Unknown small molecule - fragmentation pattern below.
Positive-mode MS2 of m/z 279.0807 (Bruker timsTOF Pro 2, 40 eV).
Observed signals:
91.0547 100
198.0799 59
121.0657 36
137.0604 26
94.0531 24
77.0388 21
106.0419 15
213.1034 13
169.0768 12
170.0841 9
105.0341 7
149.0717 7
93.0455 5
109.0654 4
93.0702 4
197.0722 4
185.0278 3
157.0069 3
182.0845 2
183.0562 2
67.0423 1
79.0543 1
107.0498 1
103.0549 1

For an [M+H]+ ion, the uncharged species has mass 279.0807 - 1.0073 = 278.0734 Da.
Got 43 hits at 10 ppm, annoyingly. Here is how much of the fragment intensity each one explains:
C10H15FN2O4S -0.8 ppm, 100%
C11H19O4PS -2.7 ppm, 100%
C13H14N2O3S +3.3 ppm, 100%
C11H11FN6S -5.6 ppm, 99%
C7H15N6O2PS +7.0 ppm, 100%
Fragment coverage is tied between C13H14N2O3S and C11H19O4PS; the assignment is C13H14N2O3S (+3.3 ppm, RDBE 8).
Interpretation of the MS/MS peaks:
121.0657 C8H9O+, loss of C5H6N2O2S
106.0419 C7H6O+, loss of C6H9N2O2S
105.0341 C7H5O+, loss of C6H10N2O2S
94.0531 C5H6N2+, loss of C8H9O3S
93.0455 C5H5N2+, loss of C8H10O3S
91.0547 C7H7+, loss of C6H8N2O3S
77.0388 C6H5+, loss of C7H10N2O3S; phenyl
Output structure COc1ccc(S(=O)(=O)Nc2ccccn2)cc1C, formula C13H14N2O3S.
